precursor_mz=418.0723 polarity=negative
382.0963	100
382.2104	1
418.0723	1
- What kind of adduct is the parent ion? [M+Cl]-
- What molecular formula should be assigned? C20H18ClN3O3
- how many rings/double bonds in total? 13
- Structure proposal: C1COC(=O)N1c1cccc(C(C)NC(=O)c2cc3cc(Cl)ccc3[nH]2)c1
- Which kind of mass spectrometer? Orbitrap ID-X
- Energy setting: NCE 20%
